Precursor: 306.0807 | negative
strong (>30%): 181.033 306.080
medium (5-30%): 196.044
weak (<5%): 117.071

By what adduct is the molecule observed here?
[M-H]-
Predicted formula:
C15H17NO4S
Main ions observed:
196.044 C9H10NO2S-, 181.033 C9H9O2S-
The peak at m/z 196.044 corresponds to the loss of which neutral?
C6H6O2
Molecular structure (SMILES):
C#CCCC(NS(=O)(=O)c1ccc2c(c1)CCC2)C(=O)O
Which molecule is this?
(2S)-2-(2,3-dihydro-1H-indene-5-sulfonamido)hex-5-ynoic acid
MS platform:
Bruker timsTOF Pro 2
Collision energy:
20 eV
Collision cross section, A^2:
173.7
